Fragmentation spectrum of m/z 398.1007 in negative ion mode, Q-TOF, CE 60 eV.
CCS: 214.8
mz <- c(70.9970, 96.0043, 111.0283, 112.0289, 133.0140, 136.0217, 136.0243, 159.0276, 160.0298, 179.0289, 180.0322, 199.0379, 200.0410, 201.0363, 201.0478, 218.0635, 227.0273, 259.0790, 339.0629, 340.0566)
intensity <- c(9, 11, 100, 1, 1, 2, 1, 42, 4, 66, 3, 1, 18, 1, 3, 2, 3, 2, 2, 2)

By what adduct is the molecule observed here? [M-H]-
Theoretical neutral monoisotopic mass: 399.1075
Proposed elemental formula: C20H21N3O2S2
Formula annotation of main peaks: 200.0410 C11H8N2S-, 111.0283 C6H7S-, 96.0043 C5H4S-
What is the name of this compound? N-{4-[4-(1-acetamidoethyl)phenyl]-1,3-thiazol-2-yl}-4,5-dimethylthiophene-2-carboxamide
SMILES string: CC(=O)NC(C)c1ccc(-c2csc(NC(=O)c3cc(C)c(C)s3)n2)cc1
